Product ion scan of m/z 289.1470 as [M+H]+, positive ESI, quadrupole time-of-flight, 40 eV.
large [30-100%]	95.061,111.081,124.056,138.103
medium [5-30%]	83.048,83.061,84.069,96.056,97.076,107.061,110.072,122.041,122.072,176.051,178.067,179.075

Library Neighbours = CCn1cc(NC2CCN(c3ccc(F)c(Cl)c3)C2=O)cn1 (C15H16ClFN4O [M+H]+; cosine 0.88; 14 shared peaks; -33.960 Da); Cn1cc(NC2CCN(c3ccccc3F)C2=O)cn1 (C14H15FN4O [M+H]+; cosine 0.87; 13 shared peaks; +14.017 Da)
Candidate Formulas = C15H17FN4O (+3.8 ppm), C9H19F3N4O3 (-4.2 ppm), C10H23F2N2O3P (-5.9 ppm); 22 CHNOPSFCl formulas within 10 ppm
Formula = C15H17FN4O
Precursor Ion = C15H18FN4O+
Groups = lactam; benzene ring; pyrazole; aryl fluoride
Smiles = CCn1cc(NC2CCN(c3ccccc3F)C2=O)cn1
